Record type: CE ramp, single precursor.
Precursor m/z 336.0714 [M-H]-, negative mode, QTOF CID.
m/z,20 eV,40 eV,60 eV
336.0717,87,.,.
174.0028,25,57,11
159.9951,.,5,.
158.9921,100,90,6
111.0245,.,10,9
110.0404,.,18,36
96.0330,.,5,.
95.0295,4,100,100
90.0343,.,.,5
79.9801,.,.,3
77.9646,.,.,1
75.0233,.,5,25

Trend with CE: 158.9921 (C6H4FO2S-) dominant early, 95.0295 (C6H4F-) dominant late.
{"fragments": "174.0028 C6H5FNO2S-, 158.9921 C6H4FO2S-, 95.0295 C6H4F-, 75.0233 C6H3-", "formula": "C16H16FNO4S", "smiles": "O=C(O)C(CCc1ccccc1)NS(=O)(=O)c1cccc(F)c1"}
